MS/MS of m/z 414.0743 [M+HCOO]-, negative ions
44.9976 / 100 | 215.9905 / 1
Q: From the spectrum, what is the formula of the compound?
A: C16H14F3N3O2S
Q: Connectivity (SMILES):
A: CCCNC(=O)CSc1nc(-c2ccco2)cc(C(F)(F)F)c1C#N
Q: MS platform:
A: Orbitrap ID-X
Q: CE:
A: 60% (normalized)
